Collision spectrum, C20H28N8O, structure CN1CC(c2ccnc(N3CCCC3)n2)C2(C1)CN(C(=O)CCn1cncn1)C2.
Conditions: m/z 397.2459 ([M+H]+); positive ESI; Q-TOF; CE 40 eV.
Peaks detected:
(124.0514,5) C5H6N3O+
(187.1238,3) C12H15N2+
(200.1186,100) C12H14N3+
(202.1331,4) C12H16N3+
(214.1344,41) C13H16N3+
(243.1591,4) C14H19N4+
(271.1547,10) C15H19N4O+
(285.1706,8) C16H21N4O+
(328.2130,14) C18H26N5O+
(340.1888,28) C17H22N7O+
(354.2018,9) C18H24N7O+
(397.2461,19) C20H29N8O+
CCS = 194.5
